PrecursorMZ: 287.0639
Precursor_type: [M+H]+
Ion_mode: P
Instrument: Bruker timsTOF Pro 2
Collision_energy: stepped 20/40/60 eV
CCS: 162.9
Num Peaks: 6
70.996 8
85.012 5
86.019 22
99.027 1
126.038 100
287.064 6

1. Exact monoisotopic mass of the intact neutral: 286.0558
2. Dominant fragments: 126.038 C6H8NS+
3. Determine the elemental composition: C10H14N4O2S2
4. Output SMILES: Cc1nc(CNS(=O)(=O)c2cnn(C)c2)sc1C
